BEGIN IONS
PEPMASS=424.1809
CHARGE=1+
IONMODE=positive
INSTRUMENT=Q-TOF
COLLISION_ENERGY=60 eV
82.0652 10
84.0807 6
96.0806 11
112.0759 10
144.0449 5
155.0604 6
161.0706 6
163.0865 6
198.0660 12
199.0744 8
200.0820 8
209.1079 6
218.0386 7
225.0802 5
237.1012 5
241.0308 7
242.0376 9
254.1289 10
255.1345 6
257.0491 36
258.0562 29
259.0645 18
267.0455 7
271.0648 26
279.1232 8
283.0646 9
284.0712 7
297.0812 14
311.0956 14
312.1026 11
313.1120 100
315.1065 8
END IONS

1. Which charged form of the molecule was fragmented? [M+H]+
2. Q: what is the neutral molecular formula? C22H25N5O2S
3. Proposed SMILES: O=C1CCC(CSc2nc3nn(-c4ccccc4)c(=O)c-3c3n2CCCCC3)CN1
